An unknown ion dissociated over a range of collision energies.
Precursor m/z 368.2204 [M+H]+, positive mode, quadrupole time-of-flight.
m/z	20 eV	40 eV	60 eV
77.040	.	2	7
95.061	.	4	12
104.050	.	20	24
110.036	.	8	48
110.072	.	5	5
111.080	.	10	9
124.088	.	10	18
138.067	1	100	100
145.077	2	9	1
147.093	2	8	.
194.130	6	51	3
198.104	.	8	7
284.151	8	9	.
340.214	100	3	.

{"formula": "C19H25N7O", "smiles": "c1nn(CC(C)C)c(CC)c1NC(=O)C(C)n1nnc(-c2ccccc2)n1"}
